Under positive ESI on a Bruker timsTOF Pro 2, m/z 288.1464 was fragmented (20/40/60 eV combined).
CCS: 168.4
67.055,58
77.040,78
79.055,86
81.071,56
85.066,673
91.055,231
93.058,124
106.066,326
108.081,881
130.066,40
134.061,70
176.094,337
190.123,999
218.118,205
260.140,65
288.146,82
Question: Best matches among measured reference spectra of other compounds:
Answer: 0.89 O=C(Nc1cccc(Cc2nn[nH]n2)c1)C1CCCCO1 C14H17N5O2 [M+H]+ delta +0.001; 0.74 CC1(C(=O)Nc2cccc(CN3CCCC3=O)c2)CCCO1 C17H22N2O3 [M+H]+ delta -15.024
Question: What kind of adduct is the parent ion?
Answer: [M+H]+
Question: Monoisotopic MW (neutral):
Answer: 287.1382
Question: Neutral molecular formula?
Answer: C14H17N5O2
Question: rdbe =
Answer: 9
Question: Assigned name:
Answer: rac-(2R,5R)-5-methyl-N-{3-[(2H-1,2,3,4-tetrazol-5-yl)methyl]phenyl}oxolane-2-carboxamide
Question: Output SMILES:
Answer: CC1CCC(C(=O)Nc2cccc(Cc3nn[nH]n3)c2)O1
